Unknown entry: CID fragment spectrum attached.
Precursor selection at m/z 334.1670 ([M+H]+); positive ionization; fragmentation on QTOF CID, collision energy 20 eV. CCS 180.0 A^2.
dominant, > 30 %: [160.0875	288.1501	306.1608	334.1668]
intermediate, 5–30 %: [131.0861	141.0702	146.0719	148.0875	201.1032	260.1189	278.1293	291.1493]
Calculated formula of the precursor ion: C19H20N5O+. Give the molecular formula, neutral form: C19H19N5O. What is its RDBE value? 13. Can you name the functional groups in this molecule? benzene ring, pyrrolidine. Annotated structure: Cc1ccc(-n2nnnc2N2CCC3(C2)OCc2ccccc23)cc1.
